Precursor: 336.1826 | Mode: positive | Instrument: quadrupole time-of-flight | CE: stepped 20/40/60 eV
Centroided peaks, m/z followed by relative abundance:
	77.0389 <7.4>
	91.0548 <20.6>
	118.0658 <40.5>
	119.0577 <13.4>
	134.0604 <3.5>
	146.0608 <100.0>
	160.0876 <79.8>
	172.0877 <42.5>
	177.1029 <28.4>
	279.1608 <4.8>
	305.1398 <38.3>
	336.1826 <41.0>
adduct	[M+H]+
formula	C19H21N5O
rdbe	12
smiles	CNC(=O)c1cc(C)ccc1NCc1nnc(-c2ccccc2)n1C
